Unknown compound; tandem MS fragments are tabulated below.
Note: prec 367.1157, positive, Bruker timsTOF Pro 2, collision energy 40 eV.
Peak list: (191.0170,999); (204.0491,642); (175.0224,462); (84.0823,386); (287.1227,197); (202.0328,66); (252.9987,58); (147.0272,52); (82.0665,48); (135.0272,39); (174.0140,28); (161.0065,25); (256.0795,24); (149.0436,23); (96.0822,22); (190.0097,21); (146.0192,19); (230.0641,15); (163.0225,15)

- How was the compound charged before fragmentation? [M+H]+
- Neutral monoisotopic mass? 366.1072
- Deduce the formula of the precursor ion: C17H23N2O3S2+
- Give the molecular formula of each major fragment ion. 287.1227 C16H19N2OS+; 252.9987 C11H9O3S2+; 204.0491 C11H10NOS+; 202.0328 C11H8NOS+; 175.0224 C10H7OS+; 147.0272 C9H7S+; 84.0823 C5H10N+; 82.0665 C5H8N+
- What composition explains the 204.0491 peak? C11H10NOS+
- Loss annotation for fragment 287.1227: CH4O2S
- Can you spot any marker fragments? 84.0823 = tetrahydropyridinium (piperidine type)
- Elemental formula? C17H22N2O3S2
- What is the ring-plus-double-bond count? 8
- What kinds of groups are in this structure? amide, secondary amine, benzene ring, piperidine, thiophene
- Canonical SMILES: CN(C(=O)c1sc2ccccc2c1CS(C)(=O)=O)C1CCNCC1
